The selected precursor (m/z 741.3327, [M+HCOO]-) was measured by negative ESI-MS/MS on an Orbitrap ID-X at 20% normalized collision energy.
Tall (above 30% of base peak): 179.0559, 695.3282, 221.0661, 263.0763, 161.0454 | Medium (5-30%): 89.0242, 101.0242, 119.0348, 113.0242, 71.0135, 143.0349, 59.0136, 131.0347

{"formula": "C35H52O14", "smiles": "CC12CCC(OC3OC(CO)C(O)C(OC4OC(CO)C(O)C(O)C4O)C3O)CC1=CCC1C2CCC2(C)C(=C3COC(=O)C3)CCC12O"}
